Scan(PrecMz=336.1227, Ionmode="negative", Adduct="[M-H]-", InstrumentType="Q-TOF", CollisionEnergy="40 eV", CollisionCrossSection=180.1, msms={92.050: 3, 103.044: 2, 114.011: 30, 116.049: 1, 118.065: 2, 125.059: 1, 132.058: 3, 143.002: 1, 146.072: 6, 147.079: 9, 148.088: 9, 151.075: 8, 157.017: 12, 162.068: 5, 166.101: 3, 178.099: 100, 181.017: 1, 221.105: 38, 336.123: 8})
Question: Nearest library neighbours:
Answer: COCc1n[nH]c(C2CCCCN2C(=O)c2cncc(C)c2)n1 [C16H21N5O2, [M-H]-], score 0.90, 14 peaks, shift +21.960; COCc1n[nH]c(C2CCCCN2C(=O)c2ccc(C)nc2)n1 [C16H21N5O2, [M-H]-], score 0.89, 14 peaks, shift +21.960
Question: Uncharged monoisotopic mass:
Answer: 337.1306
Question: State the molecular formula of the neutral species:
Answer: C15H20ClN5O2
Question: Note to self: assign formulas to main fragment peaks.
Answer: 221.105 C10H13N4O2-, 178.099 C9H12N3O-, 157.017 C6H6ClN2O-, 148.088 C8H10N3-, 114.011 C5H5ClN-
Question: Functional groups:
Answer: amide; methoxy; piperidine; aryl chloride
Question: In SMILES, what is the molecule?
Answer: COCc1n[nH]c(C2CCCCN2C(=O)c2cc(Cl)cn2C)n1
